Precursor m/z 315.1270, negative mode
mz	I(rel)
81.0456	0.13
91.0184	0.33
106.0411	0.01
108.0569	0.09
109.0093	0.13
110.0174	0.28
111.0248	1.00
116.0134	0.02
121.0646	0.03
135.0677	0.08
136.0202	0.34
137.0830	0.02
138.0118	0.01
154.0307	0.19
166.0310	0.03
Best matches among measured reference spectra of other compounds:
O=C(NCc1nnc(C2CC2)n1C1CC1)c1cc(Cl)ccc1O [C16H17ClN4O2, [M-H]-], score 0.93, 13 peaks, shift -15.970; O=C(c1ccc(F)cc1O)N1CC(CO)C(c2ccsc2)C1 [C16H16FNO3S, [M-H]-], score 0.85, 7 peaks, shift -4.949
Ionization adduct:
[M-H]-
Possible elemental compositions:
C16H17FN4O2 (+2.3 ppm), C16H20N4OS (-4.8 ppm), C9H22F2N6S2 (+8.6 ppm); 47 CHNOPSFCl formulas within 10 ppm
Proposed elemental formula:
C16H17FN4O2
Note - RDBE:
10
Identify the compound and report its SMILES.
C1CC1n1c(CNC(=O)c2ccc(F)cc2O)nnc1C1CC1
Which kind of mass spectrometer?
Bruker timsTOF Pro 2
Collision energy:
60 eV
Collision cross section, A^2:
236.8
